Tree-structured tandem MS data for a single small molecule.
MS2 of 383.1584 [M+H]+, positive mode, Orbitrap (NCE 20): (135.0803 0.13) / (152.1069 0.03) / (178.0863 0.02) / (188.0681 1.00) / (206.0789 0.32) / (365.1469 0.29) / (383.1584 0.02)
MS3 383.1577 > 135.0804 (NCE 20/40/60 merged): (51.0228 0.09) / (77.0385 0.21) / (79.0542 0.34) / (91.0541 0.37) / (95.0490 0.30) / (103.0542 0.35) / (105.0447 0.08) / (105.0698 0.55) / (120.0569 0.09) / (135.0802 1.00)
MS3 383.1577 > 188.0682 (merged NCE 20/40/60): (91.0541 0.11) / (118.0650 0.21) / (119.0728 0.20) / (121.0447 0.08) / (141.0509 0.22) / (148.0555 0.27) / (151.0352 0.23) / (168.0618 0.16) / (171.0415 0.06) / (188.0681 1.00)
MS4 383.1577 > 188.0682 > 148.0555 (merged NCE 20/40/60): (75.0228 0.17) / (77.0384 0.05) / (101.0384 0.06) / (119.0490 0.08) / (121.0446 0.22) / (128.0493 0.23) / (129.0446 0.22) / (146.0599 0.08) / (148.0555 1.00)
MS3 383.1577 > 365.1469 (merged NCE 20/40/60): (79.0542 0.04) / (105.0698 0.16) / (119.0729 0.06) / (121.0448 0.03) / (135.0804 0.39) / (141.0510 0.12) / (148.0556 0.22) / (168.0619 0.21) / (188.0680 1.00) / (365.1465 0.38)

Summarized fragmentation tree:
C19H22F3N2O3+ -(C10H11F3N2O2)-> C9H11O+
C19H22F3N2O3+ -(C10H13NO3)-> C9H9F3N+ -(F2H2)-> C9H7FN+
C19H22F3N2O3+ -(H2O)-> C19H20F3N2O2+
Q: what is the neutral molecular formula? C19H21F3N2O3. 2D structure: COc1ccc(CCNC(=O)NCC(O)c2ccc(C(F)(F)F)cc2)cc1.
